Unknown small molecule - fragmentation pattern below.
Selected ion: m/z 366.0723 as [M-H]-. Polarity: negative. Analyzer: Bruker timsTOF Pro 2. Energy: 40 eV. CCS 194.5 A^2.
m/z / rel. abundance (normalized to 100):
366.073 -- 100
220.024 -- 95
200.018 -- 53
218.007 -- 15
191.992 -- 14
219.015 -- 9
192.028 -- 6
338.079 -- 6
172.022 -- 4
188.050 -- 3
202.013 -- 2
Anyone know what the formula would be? C19H14FN3O2S. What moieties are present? amide, lactam, benzene ring, thiazole, aryl fluoride. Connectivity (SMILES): NC(=O)c1cccc(-c2nc(-c3cc4c(cc3F)NC(=O)CC4)cs2)c1.
